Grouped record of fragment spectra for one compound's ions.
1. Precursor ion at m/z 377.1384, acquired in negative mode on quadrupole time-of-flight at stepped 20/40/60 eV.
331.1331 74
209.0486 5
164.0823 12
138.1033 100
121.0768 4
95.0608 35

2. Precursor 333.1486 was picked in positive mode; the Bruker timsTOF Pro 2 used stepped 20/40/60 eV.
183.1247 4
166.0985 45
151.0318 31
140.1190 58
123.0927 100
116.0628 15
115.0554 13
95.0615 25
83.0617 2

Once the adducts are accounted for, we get 332.1402 from 377.1384 as [M+HCOO]-; 332.1413 from 333.1486 as [M+H]+.
What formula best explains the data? C17H21ClN4O. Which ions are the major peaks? from the [M+HCOO]- precursor, 331.1331 C17H20ClN4O-; 209.0486 C10H10ClN2O-; 164.0823 C8H10N3O-; 138.1033 C7H12N3-; 95.0608 C5H7N2-. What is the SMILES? Cc1cc(CC(C)NC(=O)NC2CCc3c(Cl)cccc32)n[nH]1.
